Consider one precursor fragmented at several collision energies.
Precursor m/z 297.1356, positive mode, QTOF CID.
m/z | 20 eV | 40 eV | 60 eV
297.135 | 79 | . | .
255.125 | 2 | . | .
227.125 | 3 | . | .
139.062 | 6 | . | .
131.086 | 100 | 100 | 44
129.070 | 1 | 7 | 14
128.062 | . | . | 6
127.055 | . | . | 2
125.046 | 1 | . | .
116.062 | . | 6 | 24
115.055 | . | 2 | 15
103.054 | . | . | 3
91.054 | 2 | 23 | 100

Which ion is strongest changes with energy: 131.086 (C10H11+) at the low end, 91.054 (C7H7+) at the high end.
{"adduct": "[M+H]+", "fragments": "131.086 C10H11+, 129.070 C10H9+, 116.062 C9H8+, 115.055 C9H7+, 91.054 C7H7+", "formula": "C16H16N4O2", "smiles": "Cc1nc(Cc2noc(C3CCCc4ccccc43)n2)no1", "name": "3-[(5-methyl-1,2,4-oxadiazol-3-yl)methyl]-5-(1,2,3,4-tetrahydronaphthalen-1-yl)-1,2,4-oxadiazole"}
